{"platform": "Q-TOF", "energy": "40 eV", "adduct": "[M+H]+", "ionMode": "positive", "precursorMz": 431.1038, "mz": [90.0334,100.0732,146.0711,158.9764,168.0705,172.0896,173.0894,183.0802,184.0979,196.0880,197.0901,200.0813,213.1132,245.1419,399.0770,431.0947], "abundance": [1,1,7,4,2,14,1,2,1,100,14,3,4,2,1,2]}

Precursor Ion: C21H21Cl2N4O2+
Fragments: 196.0880 C11H15ClN+; 158.9764 C7H5Cl2+; 146.0711 C8H8N3+
Formula: C21H20Cl2N4O2
Rdbe: 13
Groups: amide; methoxy; benzene ring; pyridine; pyrrolidine; imidazole; aryl chloride
Smiles: COC1CC(c2nc(-c3cccnc3)c[nH]2)N(C(=O)Cc2ccc(Cl)cc2Cl)C1
